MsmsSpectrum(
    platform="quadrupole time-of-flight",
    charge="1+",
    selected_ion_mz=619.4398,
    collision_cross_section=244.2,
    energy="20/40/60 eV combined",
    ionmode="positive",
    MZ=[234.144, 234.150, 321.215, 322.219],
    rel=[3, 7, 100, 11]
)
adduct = [2M+Na]+
formula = C16H30N2O3
smiles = COCC1(CN2CCCC(O)(CC(=O)N(C)C)C2)CCC1
